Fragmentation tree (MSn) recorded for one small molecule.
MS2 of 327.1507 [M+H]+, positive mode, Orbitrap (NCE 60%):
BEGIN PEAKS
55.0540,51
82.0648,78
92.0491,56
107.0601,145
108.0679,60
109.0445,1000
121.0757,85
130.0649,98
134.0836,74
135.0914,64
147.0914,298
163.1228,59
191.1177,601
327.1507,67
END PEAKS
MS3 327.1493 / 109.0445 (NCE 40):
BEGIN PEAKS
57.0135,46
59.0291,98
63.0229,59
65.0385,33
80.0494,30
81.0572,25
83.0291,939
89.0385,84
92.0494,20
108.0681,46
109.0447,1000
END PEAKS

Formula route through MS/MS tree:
C19H20FN2O2+, minus C12H14N2O2 gives C7H6F+
Q: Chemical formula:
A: C19H19FN2O2
Q: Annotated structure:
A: O=C(Cc1ccc(F)cc1)Nc1ccc(N2CCCCC2=O)cc1
Q: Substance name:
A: 2-(4-fluorophenyl)-N-[4-(2-oxopiperidin-1-yl)phenyl]acetamide
